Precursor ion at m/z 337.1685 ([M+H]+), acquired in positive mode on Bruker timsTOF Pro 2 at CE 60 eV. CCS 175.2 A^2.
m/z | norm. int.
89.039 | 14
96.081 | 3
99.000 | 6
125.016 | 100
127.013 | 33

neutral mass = 336.1605
candidate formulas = C18H25ClN2O2 (+2.3 ppm), C11H22ClFN8O (+6.9 ppm), C14H29N2O3PS (-7.2 ppm); 45 CHNOPSFCl formulas within 10 ppm
formula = C18H25ClN2O2
diagnostic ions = 125.016 = chlorobenzyl
smiles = O=C(NCC1CCN(Cc2ccccc2Cl)CC1)C1(O)CCC1
name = N-({1-[(2-chlorophenyl)methyl]piperidin-4-yl}methyl)-1-hydroxycyclobutane-1-carboxamide
